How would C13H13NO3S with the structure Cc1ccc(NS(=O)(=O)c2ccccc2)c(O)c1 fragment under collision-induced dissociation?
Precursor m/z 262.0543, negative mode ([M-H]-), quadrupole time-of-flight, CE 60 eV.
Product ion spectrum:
tall at m/z 63.962 [O2S-], 77.040 [C6H5-], 93.035 [C6H5O-].
medium at m/z 141.001 [C6H5O2S-].
short at m/z 120.050.
CCS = 156.5
